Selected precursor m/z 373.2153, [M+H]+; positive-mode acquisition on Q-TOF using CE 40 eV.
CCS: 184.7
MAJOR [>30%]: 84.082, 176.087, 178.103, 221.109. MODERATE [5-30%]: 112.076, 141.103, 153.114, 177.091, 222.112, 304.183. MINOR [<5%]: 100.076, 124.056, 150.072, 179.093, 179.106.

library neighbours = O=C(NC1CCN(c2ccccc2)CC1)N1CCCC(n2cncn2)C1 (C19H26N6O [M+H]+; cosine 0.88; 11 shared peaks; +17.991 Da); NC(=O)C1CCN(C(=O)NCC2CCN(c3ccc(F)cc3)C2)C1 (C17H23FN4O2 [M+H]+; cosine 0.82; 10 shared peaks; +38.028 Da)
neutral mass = 372.2074
candidate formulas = C19H25FN6O (+1.7 ppm), C17H30FN4O2P (-2.7 ppm), C16H35ClFN2O2P (-7.6 ppm), C20H30F2O4 (-8.6 ppm); 53 CHNOPSFCl formulas within 10 ppm
formula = C19H25FN6O
precursor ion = C19H26FN6O+
fragments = 221.109 C12H14FN2O+, 178.103 C11H13FN+, 176.087 C11H11FN+, 153.114 C7H13N4+, 84.082 C5H10N+
smiles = c1(F)ccc(N2CCC(CNC(=O)N3CCCC3Cn3cncn3)C2)cc1
name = N-{[1-(4-fluorophenyl)pyrrolidin-3-yl]methyl}-2-[(1H-1,2,4-triazol-1-yl)methyl]pyrrolidine-1-carboxamide
